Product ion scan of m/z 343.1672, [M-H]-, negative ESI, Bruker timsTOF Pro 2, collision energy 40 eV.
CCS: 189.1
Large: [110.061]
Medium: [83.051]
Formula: C19H24N2O4
Fragments: 110.061 C6H8NO-; 83.051 C5H7O-
Groups: carboxylic acid; amide; benzene ring; piperazine
Smiles: CC(C)(C(=O)N1CCN(C(=O)C2(C(=O)O)CC2)CC1)c1ccccc1
